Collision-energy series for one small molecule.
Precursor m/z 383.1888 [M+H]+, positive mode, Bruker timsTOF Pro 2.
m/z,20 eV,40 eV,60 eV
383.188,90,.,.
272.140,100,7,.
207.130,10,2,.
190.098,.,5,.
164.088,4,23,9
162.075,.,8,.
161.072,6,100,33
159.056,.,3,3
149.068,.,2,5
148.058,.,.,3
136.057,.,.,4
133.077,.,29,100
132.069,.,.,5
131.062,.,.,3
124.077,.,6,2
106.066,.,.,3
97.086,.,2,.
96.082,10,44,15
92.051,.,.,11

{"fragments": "272.140 C15H18N3O2+; 207.130 C12H16FN2+; 164.088 C10H11FN+; 96.082 C6H10N+", "formula": "C21H23FN4O2", "smiles": "c1(NC2CCN(CC(=O)N3CC(=O)Nc4ccccc43)CC2)ccc(F)cc1"}
